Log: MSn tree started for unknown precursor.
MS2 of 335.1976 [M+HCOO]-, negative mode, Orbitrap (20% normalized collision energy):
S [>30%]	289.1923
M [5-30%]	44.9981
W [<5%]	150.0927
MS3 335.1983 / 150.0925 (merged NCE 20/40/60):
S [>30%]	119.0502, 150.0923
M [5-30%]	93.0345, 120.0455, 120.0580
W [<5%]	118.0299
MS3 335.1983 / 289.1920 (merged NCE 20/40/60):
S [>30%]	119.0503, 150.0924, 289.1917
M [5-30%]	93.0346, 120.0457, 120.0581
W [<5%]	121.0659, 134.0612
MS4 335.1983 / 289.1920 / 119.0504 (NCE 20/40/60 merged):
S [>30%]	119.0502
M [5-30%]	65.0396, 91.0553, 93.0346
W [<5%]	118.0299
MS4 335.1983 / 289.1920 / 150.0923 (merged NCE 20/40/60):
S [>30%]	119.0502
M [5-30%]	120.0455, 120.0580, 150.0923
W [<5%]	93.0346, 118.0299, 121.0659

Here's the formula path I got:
C18H27N2O4-, minus C9H15NO3 gives C9H12NO-
C18H27N2O4-, minus CH2O2 gives C17H25N2O2-, minus C9H18N2O gives C8H7O-
C18H27N2O4-, minus CH2O2 gives C17H25N2O2-, minus C8H13NO gives C9H12NO-
Neutral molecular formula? C17H26N2O2. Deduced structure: C1CCCCCC1NC(=O)N(C)C(C)c1cccc(O)c1.
